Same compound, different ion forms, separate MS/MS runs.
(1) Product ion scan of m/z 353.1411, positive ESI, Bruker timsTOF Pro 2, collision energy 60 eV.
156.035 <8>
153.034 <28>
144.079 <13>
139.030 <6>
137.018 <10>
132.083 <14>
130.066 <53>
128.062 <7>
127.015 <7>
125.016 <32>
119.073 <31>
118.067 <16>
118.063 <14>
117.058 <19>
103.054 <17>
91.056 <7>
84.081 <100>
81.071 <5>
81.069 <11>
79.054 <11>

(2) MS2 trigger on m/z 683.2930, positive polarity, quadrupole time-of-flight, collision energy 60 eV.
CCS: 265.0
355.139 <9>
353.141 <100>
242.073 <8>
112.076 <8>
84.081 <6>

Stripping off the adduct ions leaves 330.1519 from 353.1411 as [M+Na]+, 330.1519 from 683.2930 as [2M+Na]+.
formula: C17H22N4OS
fragments: from the [M+Na]+ precursor, 118.067 C5H12NS+; 118.063 C6H9NNa+; 91.056 C7H7+; 84.081 C5H10N+; 79.054 C6H7+
smiles: CCn1c(SCN2CCCCC2=O)nnc1-c1ccc(C)cc1
